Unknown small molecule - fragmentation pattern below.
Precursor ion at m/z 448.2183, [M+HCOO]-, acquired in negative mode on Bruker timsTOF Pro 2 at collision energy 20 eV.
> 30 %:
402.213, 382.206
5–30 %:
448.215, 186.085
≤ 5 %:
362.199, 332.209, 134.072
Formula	C18H28F3N5O2
Smiles	Cc1nn(C)c(C)c1C(NC(=O)NC1CCN(C(=O)C(C)C)CC1)C(F)(F)F
Name	1-[1-(2-methylpropanoyl)piperidin-4-yl]-3-[2,2,2-trifluoro-1-(1,3,5-trimethyl-1H-pyrazol-4-yl)ethyl]urea
